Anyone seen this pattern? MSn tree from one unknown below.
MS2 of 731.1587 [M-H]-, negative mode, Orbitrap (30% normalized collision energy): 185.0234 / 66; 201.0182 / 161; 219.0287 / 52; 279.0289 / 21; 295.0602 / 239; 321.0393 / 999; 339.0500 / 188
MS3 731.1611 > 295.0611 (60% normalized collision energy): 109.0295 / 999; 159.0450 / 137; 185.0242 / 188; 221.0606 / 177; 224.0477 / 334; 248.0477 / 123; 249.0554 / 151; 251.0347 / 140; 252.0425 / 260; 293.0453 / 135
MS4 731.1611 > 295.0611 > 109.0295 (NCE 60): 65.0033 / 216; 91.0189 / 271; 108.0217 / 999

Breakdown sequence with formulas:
C37H31O16- -(C20H20O11)-> C17H11O5- -(C11H6O3)-> C6H5O2-
1. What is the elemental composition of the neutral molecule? C37H32O16
2. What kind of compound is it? Phenylpropanoids and polyketides / 2-arylbenzofuran flavonoids
3. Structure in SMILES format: COC(=O)C(Cc1ccc(O)c(O)c1)OC(=O)C=Cc1ccc(O)c2c1C(C(=O)OC(Cc1ccc(O)c(O)c1)C(=O)O)C(c1ccc(O)c(O)c1)O2
4. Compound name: 9'-Methyl lithospermate B
